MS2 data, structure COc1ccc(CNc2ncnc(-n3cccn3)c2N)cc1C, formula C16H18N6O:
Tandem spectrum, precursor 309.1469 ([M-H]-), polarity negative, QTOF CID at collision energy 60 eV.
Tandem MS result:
92.025=20
93.021=16
107.036=97
132.045=23
134.048=100
144.032=23
146.048=44
173.058=20
CCS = 181.6
